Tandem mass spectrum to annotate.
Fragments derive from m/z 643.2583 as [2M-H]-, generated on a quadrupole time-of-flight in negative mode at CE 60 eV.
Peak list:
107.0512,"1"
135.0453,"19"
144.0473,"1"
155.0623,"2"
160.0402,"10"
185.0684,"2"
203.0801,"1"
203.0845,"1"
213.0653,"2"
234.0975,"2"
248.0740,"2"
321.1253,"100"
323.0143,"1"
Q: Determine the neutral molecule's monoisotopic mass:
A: 322.1317
Q: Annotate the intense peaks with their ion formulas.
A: 321.1253 C19H17N2O3-; 160.0402 C9H6NO2-; 135.0453 C8H7O2-
Q: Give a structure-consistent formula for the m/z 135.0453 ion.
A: C8H7O2-
Q: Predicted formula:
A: C19H18N2O3
Q: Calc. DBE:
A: 12
Q: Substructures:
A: amide; phenol; benzene ring; indole; morpholine
Q: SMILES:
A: O=C(c1cccc2[nH]ccc12)N1CCOC(c2cccc(O)c2)C1
